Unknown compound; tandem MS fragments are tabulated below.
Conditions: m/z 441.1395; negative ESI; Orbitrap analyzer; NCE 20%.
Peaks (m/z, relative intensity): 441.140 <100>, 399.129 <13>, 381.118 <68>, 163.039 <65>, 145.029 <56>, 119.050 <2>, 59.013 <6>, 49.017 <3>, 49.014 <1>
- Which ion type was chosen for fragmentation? [M-H]-
- Neutral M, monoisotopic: 442.1475
- Fragment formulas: 381.118 C18H21O9-; 163.039 C9H7O3-; 145.029 C9H5O2-
- Composition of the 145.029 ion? C9H5O2-
- Neutral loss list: C2H4O2 (acetic acid) to 381.118
- What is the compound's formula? C20H26O11
- What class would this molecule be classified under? Lipids and lipid-like molecules > Glycerolipids
- Structural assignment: C(C)(=O)OCC(COC1OC(CO)C(O)C(O)C1O)OC(=O)C=Cc1ccc(O)cc1
- Exam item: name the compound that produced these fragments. Regaloside I
- Organisms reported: Lilium auratum
